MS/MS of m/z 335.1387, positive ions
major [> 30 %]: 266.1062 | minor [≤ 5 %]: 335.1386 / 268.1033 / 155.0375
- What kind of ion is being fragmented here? [M+H]+
- Give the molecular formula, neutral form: C15H19ClN6O
- Elemental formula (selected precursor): C15H20ClN6O+
- Which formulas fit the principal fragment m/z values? 266.1062 C13H17ClN3O+
- Translate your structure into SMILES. CC(C)c1ncc(Cl)c(C(=O)N2CCCC2Cn2ccnn2)n1
- Compound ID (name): 5-chloro-2-(propan-2-yl)-4-[(2S)-2-[(1H-1,2,3-triazol-1-yl)methyl]pyrrolidine-1-carbonyl]pyrimidine
- Instrument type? Bruker timsTOF Pro 2
- Energy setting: 20 eV
- Collision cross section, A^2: 171.2
